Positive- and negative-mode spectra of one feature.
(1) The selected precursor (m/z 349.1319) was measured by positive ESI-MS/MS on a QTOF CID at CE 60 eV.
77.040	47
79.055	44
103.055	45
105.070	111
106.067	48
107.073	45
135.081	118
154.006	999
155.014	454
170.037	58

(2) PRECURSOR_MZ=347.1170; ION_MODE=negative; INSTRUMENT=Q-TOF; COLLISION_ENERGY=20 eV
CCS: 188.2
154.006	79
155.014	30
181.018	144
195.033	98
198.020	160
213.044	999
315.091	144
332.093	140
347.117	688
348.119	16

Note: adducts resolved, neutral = 348.1246 from 349.1319 as [M+H]+; 348.1243 from 347.1170 as [M-H]-.
Q: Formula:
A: C18H21ClN2O3
Q: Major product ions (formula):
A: from the [M+H]+ precursor, 170.037 C8H9ClNO+, 154.006 C7H5ClNO+, 135.081 C9H11O+, 106.067 C7H8N+, 105.070 C8H9+
Q: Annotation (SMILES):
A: COc1ccc(CCNC(=O)CNc2cc(Cl)ccc2OC)cc1
